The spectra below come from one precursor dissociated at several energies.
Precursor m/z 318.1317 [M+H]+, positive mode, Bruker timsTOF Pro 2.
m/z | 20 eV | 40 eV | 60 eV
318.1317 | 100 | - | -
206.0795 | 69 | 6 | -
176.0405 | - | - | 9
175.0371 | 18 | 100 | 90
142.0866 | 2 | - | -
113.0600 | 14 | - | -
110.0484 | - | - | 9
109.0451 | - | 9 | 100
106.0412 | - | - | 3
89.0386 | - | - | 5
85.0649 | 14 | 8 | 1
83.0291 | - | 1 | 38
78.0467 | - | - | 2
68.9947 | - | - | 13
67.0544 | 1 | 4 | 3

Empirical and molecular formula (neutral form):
C15H18F3NO3
Putative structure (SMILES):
CN(Cc1cccc(OC(F)(F)F)c1)C(=O)C1CCCOC1
What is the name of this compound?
N-methyl-N-{[3-(trifluoromethoxy)phenyl]methyl}oxane-3-carboxamide
